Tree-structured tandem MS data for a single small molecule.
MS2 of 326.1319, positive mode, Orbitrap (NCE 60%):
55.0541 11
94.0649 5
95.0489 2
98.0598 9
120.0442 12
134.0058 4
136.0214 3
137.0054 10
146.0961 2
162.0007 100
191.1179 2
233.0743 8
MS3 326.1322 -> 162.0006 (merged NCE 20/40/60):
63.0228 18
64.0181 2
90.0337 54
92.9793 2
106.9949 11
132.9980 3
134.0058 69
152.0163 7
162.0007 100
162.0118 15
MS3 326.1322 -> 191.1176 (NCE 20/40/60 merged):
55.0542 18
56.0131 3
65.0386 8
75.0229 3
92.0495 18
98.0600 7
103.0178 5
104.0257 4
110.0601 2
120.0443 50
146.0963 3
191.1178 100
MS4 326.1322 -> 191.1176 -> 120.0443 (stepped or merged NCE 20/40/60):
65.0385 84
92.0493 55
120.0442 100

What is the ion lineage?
C18H20N3OS+ -(C10H16N2)-> C8H4NOS+
C18H20N3OS+ -(C7H5NS)-> C11H15N2O+ -(C4H9N)-> C7H6NO+
Question: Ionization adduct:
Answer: [M+H]+
Question: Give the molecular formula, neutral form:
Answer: C18H19N3OS
Question: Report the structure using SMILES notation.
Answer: O=C(c1ccc(NC(=S)Nc2ccccc2)cc1)N1CCCC1
Question: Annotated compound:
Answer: N-phenyl-N'-[4-(1-pyrrolidinylcarbonyl)phenyl]thiourea
